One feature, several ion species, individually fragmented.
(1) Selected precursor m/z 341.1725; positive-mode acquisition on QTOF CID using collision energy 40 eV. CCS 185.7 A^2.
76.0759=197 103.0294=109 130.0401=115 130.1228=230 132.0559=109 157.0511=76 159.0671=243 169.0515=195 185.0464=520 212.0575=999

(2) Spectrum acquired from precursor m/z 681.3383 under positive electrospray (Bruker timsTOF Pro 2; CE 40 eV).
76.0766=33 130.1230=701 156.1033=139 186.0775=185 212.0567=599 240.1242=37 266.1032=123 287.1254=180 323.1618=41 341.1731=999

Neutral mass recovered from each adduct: 340.1652 from 341.1725 as [M+H]+; 340.1655 from 681.3383 as [2M+H]+.
{"formula": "C17H20N6O2", "fragments": "from the [M+H]+ precursor, 212.0575 C10H6N5O+, 185.0464 C9H5N4O+, 159.0671 C8H7N4+, 130.1228 C7H16NO+, 76.0759 C3H10NO+", "smiles": "N#Cc1cccnc1-n1cc(NC(=O)N(CCCO)C2CCC2)cn1"}
